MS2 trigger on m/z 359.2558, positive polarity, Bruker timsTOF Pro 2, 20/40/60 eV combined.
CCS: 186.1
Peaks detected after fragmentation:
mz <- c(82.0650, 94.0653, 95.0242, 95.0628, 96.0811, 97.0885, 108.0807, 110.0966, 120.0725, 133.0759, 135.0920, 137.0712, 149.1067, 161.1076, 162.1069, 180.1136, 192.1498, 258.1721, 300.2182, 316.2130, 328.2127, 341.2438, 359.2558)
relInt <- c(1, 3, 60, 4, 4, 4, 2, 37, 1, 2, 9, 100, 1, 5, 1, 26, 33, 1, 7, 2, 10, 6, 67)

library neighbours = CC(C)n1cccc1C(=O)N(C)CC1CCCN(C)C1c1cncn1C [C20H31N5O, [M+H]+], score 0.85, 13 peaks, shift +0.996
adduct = [M+H]+
candidate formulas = C19H30N6O (+1.2 ppm), C24H32F2 (+3.7 ppm), C18H35ClN4O (-4.0 ppm), C18H34N2O5 (+4.9 ppm), C21H36F2S (-5.7 ppm); 19 CHNOPSFCl formulas within 10 ppm
formula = C19H30N6O
smiles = CC(C)n1ccc(C(=O)N(C)CC2CCCN(C)C2c2ccnn2C)n1
